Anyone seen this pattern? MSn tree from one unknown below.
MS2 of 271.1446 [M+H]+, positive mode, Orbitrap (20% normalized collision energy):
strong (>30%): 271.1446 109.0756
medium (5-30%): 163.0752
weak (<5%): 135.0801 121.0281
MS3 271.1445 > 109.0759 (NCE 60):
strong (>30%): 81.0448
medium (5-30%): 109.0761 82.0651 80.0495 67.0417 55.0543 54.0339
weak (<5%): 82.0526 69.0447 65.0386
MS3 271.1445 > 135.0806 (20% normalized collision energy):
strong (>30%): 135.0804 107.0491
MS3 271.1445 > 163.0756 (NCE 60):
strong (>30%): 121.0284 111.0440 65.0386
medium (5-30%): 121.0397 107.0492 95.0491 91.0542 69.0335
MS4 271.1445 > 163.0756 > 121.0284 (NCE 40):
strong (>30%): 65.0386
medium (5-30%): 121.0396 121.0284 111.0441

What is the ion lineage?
C16H19N2O2+ -(C10H10O2)-> C6H9N2+
C16H19N2O2+ -(C7H8N2O)-> C9H11O+
C16H19N2O2+ -(C6H8N2)-> C10H11O2+ -(C3H6)-> C7H5O2+
formula	C16H18N2O2
name	ciproxifan
smiles	c1ncc(CCCOc2ccc(C(=O)C3CC3)cc2)[nH]1
